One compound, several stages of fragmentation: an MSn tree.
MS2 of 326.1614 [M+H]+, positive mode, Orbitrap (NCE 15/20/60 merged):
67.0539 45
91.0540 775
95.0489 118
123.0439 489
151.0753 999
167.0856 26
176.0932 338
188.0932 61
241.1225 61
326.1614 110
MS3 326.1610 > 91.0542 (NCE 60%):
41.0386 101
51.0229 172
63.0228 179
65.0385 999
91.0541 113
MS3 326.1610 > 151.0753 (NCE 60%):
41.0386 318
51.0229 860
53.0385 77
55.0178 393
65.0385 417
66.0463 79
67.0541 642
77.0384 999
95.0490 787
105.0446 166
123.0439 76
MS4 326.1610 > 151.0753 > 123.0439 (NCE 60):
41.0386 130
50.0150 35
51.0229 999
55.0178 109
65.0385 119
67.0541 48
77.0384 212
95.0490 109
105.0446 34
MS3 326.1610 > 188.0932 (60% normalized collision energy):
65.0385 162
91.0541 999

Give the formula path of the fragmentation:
C17H20N5O2+ -(C10H13N5O2)-> C7H7+
C17H20N5O2+ -(C8H9N5)-> C9H11O2+ -(C2H4)-> C7H7O2+
C17H20N5O2+ -(C8H10O2)-> C9H10N5+
Formula	C17H19N5O2
Name	N-[2-(benzyloxy)-3-ethoxybenzyl]-1H-tetrazol-5-amine
Smiles	CCOc1cccc(CNc2nn[nH]n2)c1OCc1ccccc1
